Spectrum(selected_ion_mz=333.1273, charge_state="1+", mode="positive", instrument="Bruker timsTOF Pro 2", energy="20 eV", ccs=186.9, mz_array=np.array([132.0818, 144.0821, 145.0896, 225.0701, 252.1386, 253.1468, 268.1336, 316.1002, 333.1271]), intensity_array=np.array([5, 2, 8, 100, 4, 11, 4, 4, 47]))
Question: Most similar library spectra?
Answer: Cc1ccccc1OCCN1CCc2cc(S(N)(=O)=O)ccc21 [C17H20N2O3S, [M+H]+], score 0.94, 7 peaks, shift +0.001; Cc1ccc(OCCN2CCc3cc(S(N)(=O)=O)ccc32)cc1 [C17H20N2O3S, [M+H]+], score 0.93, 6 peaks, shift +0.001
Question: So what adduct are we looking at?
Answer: [M+H]+
Question: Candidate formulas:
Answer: C17H20N2O3S (+1.7 ppm), C13H24F3O2PS (+4.1 ppm), C8H25N6O2PS2 (-5.4 ppm), C19H18F2O3 (-7.2 ppm); 73 CHNOPSFCl formulas within 10 ppm
Question: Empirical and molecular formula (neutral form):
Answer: C17H20N2O3S
Question: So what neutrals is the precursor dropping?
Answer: H3N (ammonia) to 316.1002
Question: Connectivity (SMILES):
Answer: Cc1cccc(OCCN2CCc3cc(S(N)(=O)=O)ccc32)c1
